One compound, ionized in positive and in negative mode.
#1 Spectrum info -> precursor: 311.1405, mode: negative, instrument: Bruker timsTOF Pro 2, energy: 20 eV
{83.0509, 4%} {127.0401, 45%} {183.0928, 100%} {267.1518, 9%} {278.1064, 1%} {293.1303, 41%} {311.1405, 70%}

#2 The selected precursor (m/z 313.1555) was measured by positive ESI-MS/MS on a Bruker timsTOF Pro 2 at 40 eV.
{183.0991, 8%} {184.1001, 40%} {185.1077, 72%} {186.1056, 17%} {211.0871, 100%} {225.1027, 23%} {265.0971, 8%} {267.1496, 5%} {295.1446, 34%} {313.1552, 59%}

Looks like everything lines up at 312.1478 from 311.1405 as [M-H]-; 312.1482 from 313.1555 as [M+H]+ neutral.
Formula	C18H20N2O3
Fragments	from the [M-H]- precursor, 293.1303 C18H17N2O2-, 267.1518 C17H19N2O-, 183.0928 C12H11N2-, 127.0401 C6H7O3-, 83.0509 C5H7O-
Smiles	Cc1ccc(-c2ccncc2)cc1NC(=O)CC(C)(C)C(=O)O
